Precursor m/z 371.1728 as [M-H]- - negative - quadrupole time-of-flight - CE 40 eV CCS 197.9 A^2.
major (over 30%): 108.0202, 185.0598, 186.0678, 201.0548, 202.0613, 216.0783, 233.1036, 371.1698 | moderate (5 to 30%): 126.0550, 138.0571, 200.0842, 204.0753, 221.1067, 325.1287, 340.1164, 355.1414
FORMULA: C19H24N4O4
SMILES: CCN1CC(C(=O)Nc2ccnn2Cc2cccc(OC)c2OC)CC1=O
